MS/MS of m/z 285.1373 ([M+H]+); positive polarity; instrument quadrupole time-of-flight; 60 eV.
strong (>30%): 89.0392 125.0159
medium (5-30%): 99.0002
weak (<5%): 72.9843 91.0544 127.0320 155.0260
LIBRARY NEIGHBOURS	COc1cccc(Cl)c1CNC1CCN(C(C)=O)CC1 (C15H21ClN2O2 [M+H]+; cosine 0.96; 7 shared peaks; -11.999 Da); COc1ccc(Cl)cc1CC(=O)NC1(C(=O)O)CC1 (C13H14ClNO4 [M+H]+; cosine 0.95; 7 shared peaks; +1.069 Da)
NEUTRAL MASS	284.1292
FORMULA	C14H21ClN2O2
DIAGNOSTIC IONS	125.0159 = chlorobenzyl, 91.0544 = benzyl/tropylium
RDBE	5
SMILES	COc1ccc(Cl)cc1CN1CCN(CCO)CC1
